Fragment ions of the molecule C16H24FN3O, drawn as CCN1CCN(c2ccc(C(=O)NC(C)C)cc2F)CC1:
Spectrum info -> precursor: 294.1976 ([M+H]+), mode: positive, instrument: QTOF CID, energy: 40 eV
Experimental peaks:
INTENSE [over 30%]: 223.1244 [C12H16FN2O+], 138.0716 [C8H9FN+], 181.0776 [C9H10FN2O+], 72.0807 [C4H10N+]. MODERATE [5 to 30%]: 164.0510 [C9H7FNO+], 294.1972 [C16H25FN3O+], 84.0807 [C5H10N+], 207.0932 [C11H12FN2O+], 235.1238 [C13H16FN2O+], 263.1432 [C14H18FN3O+], 209.1091 [C11H14FN2O+], 118.0651 [C8H8N+].
CCS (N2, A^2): 181.7
